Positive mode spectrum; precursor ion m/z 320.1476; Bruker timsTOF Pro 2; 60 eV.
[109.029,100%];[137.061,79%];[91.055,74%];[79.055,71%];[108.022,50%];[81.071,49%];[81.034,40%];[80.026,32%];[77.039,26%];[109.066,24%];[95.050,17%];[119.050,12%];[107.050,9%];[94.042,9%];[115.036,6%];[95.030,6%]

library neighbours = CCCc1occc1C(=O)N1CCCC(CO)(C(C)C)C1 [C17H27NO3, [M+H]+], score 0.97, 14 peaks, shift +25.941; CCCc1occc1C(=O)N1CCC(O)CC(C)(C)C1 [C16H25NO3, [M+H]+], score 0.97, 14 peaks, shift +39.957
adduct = [M+H]+
neutral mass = 319.1395
formula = C15H20F3NO3
fragments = 95.050 C6H7O+; 81.071 C6H9+; 81.034 C5H5O+
smiles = CCCc1occc1C(=O)N1CCC(OC)(C(F)(F)F)CC1
